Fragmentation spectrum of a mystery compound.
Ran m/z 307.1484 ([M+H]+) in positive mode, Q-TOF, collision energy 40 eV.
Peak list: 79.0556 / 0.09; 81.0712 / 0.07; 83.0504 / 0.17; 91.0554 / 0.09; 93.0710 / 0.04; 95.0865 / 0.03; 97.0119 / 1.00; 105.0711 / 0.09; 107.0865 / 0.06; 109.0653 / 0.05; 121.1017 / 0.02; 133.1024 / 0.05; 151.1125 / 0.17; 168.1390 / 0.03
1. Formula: C16H22N2O2S
2. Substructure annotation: urea; thiophene
3. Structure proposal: O=C(NCc1cccs1)NC1C2CCOC2C12CCCC2
4. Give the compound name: 3-{4-oxaspiro[bicyclo[3.2.0]heptane-6,1'-cyclopentan]-7-yl}-1-[(thiophen-2-yl)methyl]urea
